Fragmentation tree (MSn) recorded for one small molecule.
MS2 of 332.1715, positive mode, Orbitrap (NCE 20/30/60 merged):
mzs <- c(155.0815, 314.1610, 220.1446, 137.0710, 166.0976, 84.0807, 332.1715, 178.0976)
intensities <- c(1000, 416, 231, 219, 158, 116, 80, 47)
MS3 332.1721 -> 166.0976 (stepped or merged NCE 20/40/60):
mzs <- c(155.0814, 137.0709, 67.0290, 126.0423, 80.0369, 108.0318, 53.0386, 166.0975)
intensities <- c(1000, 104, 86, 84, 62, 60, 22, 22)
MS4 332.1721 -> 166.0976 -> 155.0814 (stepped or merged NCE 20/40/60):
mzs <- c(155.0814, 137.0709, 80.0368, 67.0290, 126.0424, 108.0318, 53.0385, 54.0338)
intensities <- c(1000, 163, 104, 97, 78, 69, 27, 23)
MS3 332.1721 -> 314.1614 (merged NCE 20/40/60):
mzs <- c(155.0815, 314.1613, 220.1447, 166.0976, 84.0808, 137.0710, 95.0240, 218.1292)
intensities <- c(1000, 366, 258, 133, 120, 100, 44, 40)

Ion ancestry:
C16H22N5O3+ -(C8H10N2O2)-> C8H12N3O+
C16H22N5O3+ -(H2O)-> C16H20N5O2+
- Ion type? [M+H]+
- Molecular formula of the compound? C16H21N5O3
- Structure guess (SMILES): CCCc1cc(C(=O)N2CCC(n3cc(C(=O)O)cn3)CC2)n[nH]1
